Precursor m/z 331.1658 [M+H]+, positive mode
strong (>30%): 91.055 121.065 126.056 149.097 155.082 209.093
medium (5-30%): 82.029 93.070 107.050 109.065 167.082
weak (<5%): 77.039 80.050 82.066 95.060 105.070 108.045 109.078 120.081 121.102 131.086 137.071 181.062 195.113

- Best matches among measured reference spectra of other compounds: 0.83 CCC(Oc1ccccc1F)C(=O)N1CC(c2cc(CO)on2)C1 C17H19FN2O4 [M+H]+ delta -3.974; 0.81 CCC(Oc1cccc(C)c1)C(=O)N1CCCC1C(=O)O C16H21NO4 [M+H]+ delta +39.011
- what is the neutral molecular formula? C18H22N2O4
- Label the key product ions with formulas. 209.093 C10H13N2O3+, 149.097 C10H13O+, 121.065 C8H9O+
- Top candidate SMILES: CCC(Oc1cccc(C)c1)C(=O)N1CC(c2cc(CO)on2)C1
- MS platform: Bruker timsTOF Pro 2
- Collision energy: 40 eV
- CCS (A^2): 268.7
